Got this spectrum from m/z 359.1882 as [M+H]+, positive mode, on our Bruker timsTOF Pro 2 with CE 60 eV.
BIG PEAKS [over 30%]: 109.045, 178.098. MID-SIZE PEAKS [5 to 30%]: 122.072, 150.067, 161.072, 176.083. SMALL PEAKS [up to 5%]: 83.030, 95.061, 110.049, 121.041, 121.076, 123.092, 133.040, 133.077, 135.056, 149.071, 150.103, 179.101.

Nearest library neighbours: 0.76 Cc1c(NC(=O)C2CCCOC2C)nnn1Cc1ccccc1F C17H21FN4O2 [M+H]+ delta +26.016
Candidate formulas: C20H27N2O2P (-0.3 ppm), C19H23FN4O2 (+1.2 ppm), C11H22N10O4 (-4.5 ppm); 60 CHNOPSFCl formulas within 10 ppm
Assigned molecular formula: C19H23FN4O2
Ion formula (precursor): C19H24FN4O2+
Assign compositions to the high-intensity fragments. 122.072 C6H8N3+, 109.045 C7H6F+
In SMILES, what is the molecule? CC(Cc1ccccc1F)C(=O)N1CCC(c2nc(C(N)=O)c[nH]2)CC1
Any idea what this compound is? 2-{1-[3-(2-fluorophenyl)-2-methylpropanoyl]piperidin-4-yl}-1H-imidazole-4-carboxamide
